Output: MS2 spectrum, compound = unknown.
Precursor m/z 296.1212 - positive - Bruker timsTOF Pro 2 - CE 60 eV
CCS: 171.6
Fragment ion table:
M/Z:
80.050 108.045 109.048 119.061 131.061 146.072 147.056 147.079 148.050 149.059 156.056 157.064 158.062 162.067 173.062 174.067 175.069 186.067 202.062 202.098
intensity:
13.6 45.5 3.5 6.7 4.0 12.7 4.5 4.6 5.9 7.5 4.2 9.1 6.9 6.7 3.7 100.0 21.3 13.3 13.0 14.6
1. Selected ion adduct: [M+H]+
2. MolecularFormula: C14H15F2N3O2
3. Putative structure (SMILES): n1ccn(CC)c(=O)c1Nc1ccc(OCC(F)F)cc1
